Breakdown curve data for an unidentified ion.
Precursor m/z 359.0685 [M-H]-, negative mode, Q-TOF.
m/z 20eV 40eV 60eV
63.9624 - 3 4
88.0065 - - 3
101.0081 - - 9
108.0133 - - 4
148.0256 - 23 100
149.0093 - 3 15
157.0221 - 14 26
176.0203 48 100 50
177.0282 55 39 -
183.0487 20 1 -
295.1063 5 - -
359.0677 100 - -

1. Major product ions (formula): 183.0487 C9H11O2S-; 177.0282 C6H4F3N2O-; 157.0221 C6H3F2N2O-
2. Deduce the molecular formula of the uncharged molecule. C15H15F3N2O3S
3. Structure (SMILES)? CCc1ccc(CS(=O)(=O)Nc2cc(C(F)(F)F)c[nH]c2=O)cc1
